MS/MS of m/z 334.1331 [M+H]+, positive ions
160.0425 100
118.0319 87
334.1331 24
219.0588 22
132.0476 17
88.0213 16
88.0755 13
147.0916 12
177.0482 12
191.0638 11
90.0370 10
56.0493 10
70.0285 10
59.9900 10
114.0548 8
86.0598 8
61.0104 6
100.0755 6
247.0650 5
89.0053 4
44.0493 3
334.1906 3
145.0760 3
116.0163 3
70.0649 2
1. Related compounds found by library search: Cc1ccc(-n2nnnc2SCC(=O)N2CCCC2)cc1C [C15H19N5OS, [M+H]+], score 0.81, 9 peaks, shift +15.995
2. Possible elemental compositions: C15H19N5O2S (-0.4 ppm), C9H18F3N5O5 (-0.5 ppm), C14H21ClFN3O3 (+0.8 ppm), C12H23ClF3N3S (+1.5 ppm); 29 CHNOPSFCl formulas within 5 ppm
3. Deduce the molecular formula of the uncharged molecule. C15H19N5O2S
4. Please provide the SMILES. Cc1cccc(C)c1-n1nnnc1SCC(=O)N1CCOCC1
5. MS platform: Orbitrap ID-X
6. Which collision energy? stepped or merged NCE 15/20/60
